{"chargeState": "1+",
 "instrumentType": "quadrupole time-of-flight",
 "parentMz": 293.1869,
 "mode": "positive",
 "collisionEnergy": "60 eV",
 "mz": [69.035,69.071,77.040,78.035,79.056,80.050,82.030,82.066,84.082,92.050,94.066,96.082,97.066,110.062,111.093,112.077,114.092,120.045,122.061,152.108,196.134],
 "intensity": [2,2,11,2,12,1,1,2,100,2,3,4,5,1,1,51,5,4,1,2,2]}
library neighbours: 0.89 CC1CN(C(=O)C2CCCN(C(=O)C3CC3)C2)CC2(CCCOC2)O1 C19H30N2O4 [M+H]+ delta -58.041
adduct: [M+H]+
candidate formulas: C9H24N8OS (+0.8 ppm), C16H24N2O3 (+3.2 ppm), C11H25ClN6O (+6.1 ppm); 14 CHNOPSFCl formulas within 10 ppm
formula: C16H24N2O3
diagnostic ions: 84.082 = tetrahydropyridinium (piperidine type)
name: 1-cyclopropanecarbonyl-N-{7-oxabicyclo[2.2.1]heptan-2-yl}piperidine-3-carboxamide
smiles: O=C(NC1CC2CCC1O2)C1CCCN(C(=O)C2CC2)C1
